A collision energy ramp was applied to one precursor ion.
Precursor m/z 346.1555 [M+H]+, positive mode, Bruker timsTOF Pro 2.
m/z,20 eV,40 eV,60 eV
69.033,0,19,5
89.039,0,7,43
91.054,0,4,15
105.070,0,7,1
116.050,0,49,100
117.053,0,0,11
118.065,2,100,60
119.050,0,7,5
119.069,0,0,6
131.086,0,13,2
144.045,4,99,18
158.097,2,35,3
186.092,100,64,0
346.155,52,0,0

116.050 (C8H6N+) becomes the base peak at high energy, while 186.092 (C12H12NO+) holds that role at low energy.
{"fragments": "186.092 C12H12NO+; 158.097 C11H12N+; 144.045 C9H6NO+; 118.065 C8H8N+; 116.050 C8H6N+; 91.054 C7H7+; 89.039 C7H5+", "formula": "C21H19N3O2", "smiles": "Cc1ccc(-c2nc(CCNC(=O)c3cc(C#N)ccc3C)co2)cc1", "name": "5-cyano-2-methyl-N-{2-[2-(4-methylphenyl)-1,3-oxazol-4-yl]ethyl}benzamide"}
